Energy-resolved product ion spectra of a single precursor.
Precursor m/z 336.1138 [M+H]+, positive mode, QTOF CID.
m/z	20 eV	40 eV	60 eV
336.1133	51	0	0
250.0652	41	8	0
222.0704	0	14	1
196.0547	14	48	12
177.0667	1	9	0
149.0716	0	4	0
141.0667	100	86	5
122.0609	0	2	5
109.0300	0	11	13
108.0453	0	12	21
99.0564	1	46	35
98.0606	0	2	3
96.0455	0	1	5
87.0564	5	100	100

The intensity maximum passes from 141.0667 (C6H9N2O2+) at low energy to 87.0564 (C3H7N2O+) at high energy.
Major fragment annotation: 250.0652 C11H12N3O2S+, 222.0704 C10H12N3OS+, 196.0547 C8H10N3OS+, 141.0667 C6H9N2O2+, 109.0300 C6H5O2+, 108.0453 C6H6NO+, 99.0564 C4H7N2O+, 87.0564 C3H7N2O+
Assigned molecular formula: C14H17N5O3S
SMILES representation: Cc1occc1-c1nnc(SC(C)C(=O)N2CCNC2=O)n1C
